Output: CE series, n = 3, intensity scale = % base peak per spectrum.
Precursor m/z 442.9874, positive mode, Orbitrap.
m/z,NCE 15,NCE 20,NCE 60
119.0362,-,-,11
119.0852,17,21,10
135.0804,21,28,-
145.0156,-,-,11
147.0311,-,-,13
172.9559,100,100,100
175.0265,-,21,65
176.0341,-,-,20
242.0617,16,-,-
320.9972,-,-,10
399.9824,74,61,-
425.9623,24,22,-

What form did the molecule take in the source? [M+H]+
Q: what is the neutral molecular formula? C17H12Cl2N2O6S
Identify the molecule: Lirimilast
Enter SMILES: CS(=O)(=O)Oc1ccc2c(NC(N)=O)c(C(=O)c3ccc(Cl)cc3Cl)oc2c1
